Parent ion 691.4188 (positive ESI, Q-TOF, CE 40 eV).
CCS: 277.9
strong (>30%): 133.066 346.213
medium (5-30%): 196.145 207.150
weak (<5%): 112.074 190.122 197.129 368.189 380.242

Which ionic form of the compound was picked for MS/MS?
[2M+H]+
Give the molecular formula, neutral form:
C19H27N3O3
Structural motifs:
amide, lactam, benzene ring
Any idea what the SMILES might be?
CCc1ccc(C(=O)NC(C)CNC(=O)C2CCCC(=O)N2C)cc1
